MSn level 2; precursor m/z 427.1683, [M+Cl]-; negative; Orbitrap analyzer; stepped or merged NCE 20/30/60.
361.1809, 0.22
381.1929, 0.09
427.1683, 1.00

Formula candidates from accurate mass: C25H28O4 (+0.4 ppm), C22H29FO5 (-2.6 ppm), C26H29FS (+3.8 ppm); 42 CHNOPSFCl formulas within 5 ppm. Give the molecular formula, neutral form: C22H29FO5. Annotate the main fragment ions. 361.1809 C21H26FO4-. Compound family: Lipids and lipid-like molecules > Steroids and steroid derivatives > Hydroxysteroids. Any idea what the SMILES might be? CC1CC2C3CCC4=CC(=O)C=CC4(C)C3(F)C(O)CC2(C)C1(O)C(=O)CO.
